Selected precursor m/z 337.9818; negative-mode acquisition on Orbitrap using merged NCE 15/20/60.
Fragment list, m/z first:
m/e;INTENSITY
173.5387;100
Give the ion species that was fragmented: [M+Cl]-. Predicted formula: C12H10BrN5.
